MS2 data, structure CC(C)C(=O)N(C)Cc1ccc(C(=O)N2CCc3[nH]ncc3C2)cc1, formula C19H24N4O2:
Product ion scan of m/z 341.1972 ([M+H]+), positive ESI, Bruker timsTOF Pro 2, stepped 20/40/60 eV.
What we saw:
79.0557, 6 C6H7+; 91.0528, 8; 105.0580, 10 C7H7N+; 105.0677, 19; 105.0712, 14 C8H9+; 120.0785, 13; 133.0660, 87 C9H9O+; 148.0779, 43 C9H10NO+
154.1239, 11; 162.1045, 16; 170.0579, 14; 178.1015, 10; 218.1170, 100 C13H16NO2+; 220.1573, 7 C13H20N2O+; 271.1562, 8 C15H19N4O+; 323.1849, 43
341.1995, 13 C19H25N4O2+
CCS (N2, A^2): 192.7
